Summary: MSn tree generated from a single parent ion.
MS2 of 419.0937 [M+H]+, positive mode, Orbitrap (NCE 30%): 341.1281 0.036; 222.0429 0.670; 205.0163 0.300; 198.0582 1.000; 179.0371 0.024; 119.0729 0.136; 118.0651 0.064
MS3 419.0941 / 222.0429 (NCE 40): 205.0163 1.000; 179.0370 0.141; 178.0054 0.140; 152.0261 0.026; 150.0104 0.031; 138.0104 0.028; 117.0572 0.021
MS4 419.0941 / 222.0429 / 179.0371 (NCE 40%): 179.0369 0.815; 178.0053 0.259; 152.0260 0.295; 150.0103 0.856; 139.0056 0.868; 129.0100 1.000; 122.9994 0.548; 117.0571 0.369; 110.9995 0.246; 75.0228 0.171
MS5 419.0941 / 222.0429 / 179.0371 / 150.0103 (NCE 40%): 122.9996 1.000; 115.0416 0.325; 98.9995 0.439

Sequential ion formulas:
C19H20ClN4O3S+, minus C9H11NO2S gives C10H9ClN3O+, minus CHNO gives C9H8ClN2+, minus CH3N gives C8H5ClN+
Q: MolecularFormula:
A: C19H19ClN4O3S
Q: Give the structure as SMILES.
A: CC(NC(=O)c1cn[nH]c1-c1ccc(Cl)cc1)c1cccc(NS(C)(=O)=O)c1
